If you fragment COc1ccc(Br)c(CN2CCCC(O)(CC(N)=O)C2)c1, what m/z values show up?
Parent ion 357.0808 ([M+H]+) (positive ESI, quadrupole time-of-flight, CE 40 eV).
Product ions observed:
peak 198.9756 I=100 C8H8BrO+, peak 294.0485 I=13 C14H17BrNO+, peak 168.9647 I=5 C7H6Br+, peak 339.0700 I=5 C15H20BrN2O2+, peak 120.0580 I=3 C8H8O+
